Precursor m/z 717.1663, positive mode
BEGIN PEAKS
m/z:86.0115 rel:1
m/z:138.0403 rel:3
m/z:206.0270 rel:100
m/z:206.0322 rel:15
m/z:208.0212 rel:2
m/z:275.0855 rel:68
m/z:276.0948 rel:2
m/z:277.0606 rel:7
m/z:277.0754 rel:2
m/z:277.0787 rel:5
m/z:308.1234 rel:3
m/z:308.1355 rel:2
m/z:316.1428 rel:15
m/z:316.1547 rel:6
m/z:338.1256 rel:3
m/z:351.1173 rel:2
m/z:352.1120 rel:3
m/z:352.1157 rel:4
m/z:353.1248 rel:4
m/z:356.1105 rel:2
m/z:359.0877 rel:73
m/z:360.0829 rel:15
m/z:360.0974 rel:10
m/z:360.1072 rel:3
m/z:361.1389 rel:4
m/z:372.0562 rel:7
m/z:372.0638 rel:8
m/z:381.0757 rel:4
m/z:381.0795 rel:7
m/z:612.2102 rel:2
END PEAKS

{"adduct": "[2M+H]+", "formula": "C18H18N2O2S2", "fragments": "206.0270 C10H8NO2S+", "smiles": "O=C1CCSc2ccc(C(=O)N3CCCC3c3cccs3)cc2N1", "name": "7-[2-(thiophen-2-yl)pyrrolidine-1-carbonyl]-2,3,4,5-tetrahydro-1,5-benzothiazepin-4-one", "instrument": "Bruker timsTOF Pro 2", "collision_energy": "40 eV", "ccs": "252.1"}
